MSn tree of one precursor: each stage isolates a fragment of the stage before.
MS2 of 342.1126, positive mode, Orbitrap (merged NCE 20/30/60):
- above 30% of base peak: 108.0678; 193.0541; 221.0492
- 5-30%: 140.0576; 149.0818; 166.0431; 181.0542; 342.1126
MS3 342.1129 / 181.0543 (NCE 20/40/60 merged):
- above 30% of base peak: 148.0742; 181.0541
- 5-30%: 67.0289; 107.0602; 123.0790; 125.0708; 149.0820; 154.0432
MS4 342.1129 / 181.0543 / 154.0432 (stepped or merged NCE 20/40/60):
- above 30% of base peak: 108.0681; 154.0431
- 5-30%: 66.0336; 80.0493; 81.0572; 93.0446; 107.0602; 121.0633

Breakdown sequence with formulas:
C15H16N7OS+, minus C8H7N3O gives C7H9N4S+, minus CHN gives C6H8N3S+
1. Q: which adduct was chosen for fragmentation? [M+H]+
2. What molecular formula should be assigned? C15H15N7OS
3. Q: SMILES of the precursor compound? Cc1cc(C)n2nc(SCC(=O)NN=Cc3cccnc3)nc2n1
